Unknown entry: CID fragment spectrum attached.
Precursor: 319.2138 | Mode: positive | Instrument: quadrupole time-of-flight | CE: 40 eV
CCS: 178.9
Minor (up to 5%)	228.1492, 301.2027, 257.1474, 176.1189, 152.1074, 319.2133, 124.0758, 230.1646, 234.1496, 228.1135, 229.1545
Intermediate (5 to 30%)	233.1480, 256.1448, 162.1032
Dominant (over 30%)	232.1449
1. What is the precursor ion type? [M+H]+
2. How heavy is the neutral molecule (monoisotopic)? 318.2056
3. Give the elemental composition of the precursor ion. C17H27N4O2+
4. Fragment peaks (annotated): 256.1448 C15H18N3O+, 232.1449 C13H18N3O+, 228.1492 C14H18N3+, 162.1032 C9H12N3+
5. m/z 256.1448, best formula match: C15H18N3O+
6. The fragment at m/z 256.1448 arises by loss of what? C2H9NO
7. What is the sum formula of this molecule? C17H26N4O2
8. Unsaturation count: 7
9. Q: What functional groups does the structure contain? amide; alcohol; aniline nitrogen; piperidine; pyrimidine
10. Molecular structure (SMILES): c1(N2CCCC(O)(CC(=O)N(C)C)C2)cc(C)nc(C2CC2)n1
